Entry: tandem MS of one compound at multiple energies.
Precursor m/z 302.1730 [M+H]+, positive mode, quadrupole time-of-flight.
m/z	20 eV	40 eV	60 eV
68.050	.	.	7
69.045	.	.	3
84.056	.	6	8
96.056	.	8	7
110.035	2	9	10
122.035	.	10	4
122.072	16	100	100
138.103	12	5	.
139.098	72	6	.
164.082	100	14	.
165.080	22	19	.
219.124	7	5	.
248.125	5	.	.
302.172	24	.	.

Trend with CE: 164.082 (C8H10N3O+) dominant early, 122.072 (C6H8N3+) dominant late.
1. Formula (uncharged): C14H19N7O
2. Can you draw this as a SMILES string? O=C(Nc1ccnn1C1CCC1)NC1CCCn2ncnc21
